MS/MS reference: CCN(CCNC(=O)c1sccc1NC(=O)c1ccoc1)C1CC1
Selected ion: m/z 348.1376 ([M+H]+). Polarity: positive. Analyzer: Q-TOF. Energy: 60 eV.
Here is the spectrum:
# Product m/z | intensity
95.0130 | 100
151.9805 | 27
201.0123 | 6
CCS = 180.0
